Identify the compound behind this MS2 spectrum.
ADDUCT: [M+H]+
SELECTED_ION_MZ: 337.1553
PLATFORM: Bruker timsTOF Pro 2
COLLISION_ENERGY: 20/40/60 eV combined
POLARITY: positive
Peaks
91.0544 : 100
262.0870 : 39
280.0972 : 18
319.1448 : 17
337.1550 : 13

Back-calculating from [M+H]+, 337.1553 - 1.0073 yields a neutral mass of 336.1480 Da.
With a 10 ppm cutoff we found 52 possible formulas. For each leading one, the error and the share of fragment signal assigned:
C13H20N8OS -0.2 ppm, 100%
C20H20N2O3 +1.9 ppm, 100%
C10H18F2N8O3 +3.1 ppm, 100%
C12H24N4O5S +3.8 ppm, 100%
Equal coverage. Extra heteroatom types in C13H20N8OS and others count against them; C20H20N2O3 stands (+1.9 ppm, RDBE 12).
Major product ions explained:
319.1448 C20H19N2O2+, loss of water (H2O)
262.0870 C17H12NO2+, loss of C3H9NO
91.0544 C7H7+, loss of C13H14N2O3; benzyl/tropylium
In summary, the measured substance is CC(CO)NC(=O)c1cn(Cc2ccccc2)c2ccccc2c1=O, of composition C20H20N2O3.
